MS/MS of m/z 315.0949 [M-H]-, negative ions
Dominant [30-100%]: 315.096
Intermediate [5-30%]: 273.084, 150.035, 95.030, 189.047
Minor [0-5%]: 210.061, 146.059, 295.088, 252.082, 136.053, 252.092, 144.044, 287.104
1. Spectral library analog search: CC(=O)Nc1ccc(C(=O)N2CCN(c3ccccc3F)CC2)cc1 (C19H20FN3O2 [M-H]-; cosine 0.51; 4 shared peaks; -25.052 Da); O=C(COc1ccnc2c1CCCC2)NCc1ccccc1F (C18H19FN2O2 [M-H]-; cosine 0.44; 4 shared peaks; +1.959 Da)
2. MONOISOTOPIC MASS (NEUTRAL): 316.1023
3. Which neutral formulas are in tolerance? C17H14F2N2O2 (-0.5 ppm), C20H13FN2O (+3.1 ppm), C12H14F6N2O (+3.6 ppm), C12H23ClFO4P (+4.8 ppm), C15H22ClO3P (+8.4 ppm); 63 CHNOPSFCl formulas within 10 ppm
4. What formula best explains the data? C17H14F2N2O2
5. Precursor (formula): C17H13F2N2O2-
6. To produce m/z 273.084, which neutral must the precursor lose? C2H2O
7. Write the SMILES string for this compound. O=C1CC(c2ccc(F)cc2)NC(=O)N1Cc1ccccc1F
8. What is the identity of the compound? 6-(4-fluorophenyl)-3-[(2-fluorophenyl)methyl]-1,3-diazinane-2,4-dione
9. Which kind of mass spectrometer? Bruker timsTOF Pro 2
10. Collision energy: 20/40/60 eV combined
11. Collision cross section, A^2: 172.1
